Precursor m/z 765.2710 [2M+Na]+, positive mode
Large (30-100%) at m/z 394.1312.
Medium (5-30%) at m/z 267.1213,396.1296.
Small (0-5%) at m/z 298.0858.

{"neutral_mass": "371.1416", "formula": "C18H21N5O2S", "instrument": "Bruker timsTOF Pro 2", "collision_energy": "stepped 20/40/60 eV", "ccs": "271.1"}
